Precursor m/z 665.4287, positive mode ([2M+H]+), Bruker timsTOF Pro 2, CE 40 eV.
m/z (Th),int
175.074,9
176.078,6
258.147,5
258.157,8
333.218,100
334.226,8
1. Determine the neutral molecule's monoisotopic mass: 332.2100
2. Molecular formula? C19H28N2O3
3. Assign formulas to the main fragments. 333.218 C19H29N2O3+; 175.074 C11H11O2+
4. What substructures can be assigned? amide, alcohol, tertiary amine, benzene ring, pyrrolidine
5. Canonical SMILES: C1CC(c2cccc(C(=O)N3CCC(N(C)CCO)C3C)c2)CO1
6. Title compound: 2-{methyl[(2R,3R)-2-methyl-1-[3-(oxolan-3-yl)benzoyl]pyrrolidin-3-yl]amino}ethan-1-ol
